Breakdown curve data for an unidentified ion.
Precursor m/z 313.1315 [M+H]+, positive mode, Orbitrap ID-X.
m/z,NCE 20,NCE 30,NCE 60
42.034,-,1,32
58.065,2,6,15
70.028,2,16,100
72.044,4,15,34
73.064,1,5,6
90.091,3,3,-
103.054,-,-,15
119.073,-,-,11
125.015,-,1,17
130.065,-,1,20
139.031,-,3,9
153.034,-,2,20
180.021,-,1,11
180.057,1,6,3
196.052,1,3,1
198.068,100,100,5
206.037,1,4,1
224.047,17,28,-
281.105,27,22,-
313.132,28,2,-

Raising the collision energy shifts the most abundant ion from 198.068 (C10H13ClNO+) to 70.028 (C3H4NO+).
{"fragments": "281.105 C14H18ClN2O2+; 224.047 C11H11ClNO2+; 198.068 C10H13ClNO+; 180.021 C9H7ClNO+; 130.065 C9H8N+; 125.015 C7H6Cl+; 119.073 C8H9N+; 103.054 C8H7+", "formula": "C15H21ClN2O3", "smiles": "COCC(C)NC(=O)N1CCOC(c2ccc(Cl)cc2)C1"}
